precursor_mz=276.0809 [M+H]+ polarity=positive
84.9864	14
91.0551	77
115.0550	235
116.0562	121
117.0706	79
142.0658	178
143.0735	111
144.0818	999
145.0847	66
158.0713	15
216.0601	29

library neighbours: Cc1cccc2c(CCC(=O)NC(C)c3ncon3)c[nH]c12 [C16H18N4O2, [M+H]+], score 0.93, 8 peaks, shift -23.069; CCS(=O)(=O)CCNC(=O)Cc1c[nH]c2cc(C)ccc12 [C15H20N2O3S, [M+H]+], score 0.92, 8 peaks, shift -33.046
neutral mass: 275.0728
candidate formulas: C21H9N (+0.5 ppm), C13H13N3O2S (+2.8 ppm), C7H16Cl2FN5O (+7.4 ppm), C6H16ClFN5O2P (+8.0 ppm); 34 CHNOPSFCl formulas within 10 ppm
formula: C13H13N3O2S
precursor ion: C13H14N3O2S+
smiles: O=C(O)CSc1nc(-c2ccc3c(c2)CCC3)n[nH]1
instrument: Bruker timsTOF Pro 2
collision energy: 60 eV
ccs: 163.9
